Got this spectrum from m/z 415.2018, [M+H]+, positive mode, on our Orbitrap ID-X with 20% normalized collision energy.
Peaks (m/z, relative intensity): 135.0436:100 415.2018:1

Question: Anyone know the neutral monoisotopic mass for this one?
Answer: 414.1943
Question: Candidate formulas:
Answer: C26H26N2O3 (+0.4 ppm), C20H31ClF4O2 (-0.8 ppm), C16H32FN2O7P (+3.4 ppm); 57 CHNOPSFCl formulas within 5 ppm
Question: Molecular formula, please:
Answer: C26H26N2O3
Question: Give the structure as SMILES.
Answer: O=C(C(c1ccccc1)c1ccccc1)N1CCN(Cc2ccc3c(c2)OCO3)CC1
